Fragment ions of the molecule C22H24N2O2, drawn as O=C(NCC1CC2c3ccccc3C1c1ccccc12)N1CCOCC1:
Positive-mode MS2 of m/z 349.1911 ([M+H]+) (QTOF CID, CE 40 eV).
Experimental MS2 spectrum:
strong (>30%): 88.0770 [C4H10NO+] 114.0559 [C5H8NO2+] 178.0786 [C14H10+]
medium (5-30%): 70.0302 [C3H4NO+] 91.0552 [C7H7+] 171.1137 [C8H15N2O2+] 191.0864 [C15H11+] 204.0944 [C16H12+] 219.1180 [C17H15+]
weak (<5%): 70.0666 [C4H8N+]
CCS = 185.0
